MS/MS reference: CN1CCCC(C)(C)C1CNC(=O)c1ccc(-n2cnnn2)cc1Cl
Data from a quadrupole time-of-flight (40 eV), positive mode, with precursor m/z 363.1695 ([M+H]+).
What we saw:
- +++ (over 30%): 179.002
- ++ (5 to 30%): 123.995 [C6H3ClN+] / 126.128 [C8H16N+] / 140.144 [C9H18N+]
- + (up to 5%): 109.102 [C8H13+] / 151.007
Ion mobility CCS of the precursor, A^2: 191.7
